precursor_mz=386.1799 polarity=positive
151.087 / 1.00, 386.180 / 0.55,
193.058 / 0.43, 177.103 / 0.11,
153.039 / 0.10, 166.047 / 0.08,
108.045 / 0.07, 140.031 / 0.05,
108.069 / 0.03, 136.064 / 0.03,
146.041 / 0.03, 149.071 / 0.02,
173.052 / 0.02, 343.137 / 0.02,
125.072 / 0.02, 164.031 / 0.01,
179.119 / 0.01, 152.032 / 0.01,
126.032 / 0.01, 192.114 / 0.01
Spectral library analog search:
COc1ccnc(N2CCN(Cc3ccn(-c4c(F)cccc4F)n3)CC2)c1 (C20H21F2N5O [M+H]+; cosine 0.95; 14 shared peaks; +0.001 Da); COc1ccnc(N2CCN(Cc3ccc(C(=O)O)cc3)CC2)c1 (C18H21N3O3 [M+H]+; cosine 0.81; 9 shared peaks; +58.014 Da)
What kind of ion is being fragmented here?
[M+H]+
Formulas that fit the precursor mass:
C20H21F2N5O (+3.1 ppm), C19H23N5O4 (-6.2 ppm), C14H25F6NO4 (+10.0 ppm); 74 CHNOPSFCl formulas within 10 ppm
Which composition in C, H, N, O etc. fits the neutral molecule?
C20H21F2N5O
Connectivity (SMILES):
COc1ccnc(N2CCN(Cc3ccn(-c4ccc(F)cc4F)n3)CC2)c1
What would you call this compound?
1-{[1-(2,4-difluorophenyl)-1H-pyrazol-3-yl]methyl}-4-(4-methoxypyridin-2-yl)piperazine
Instrument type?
Bruker timsTOF Pro 2
Which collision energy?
20/40/60 eV combined
CCS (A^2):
189.1
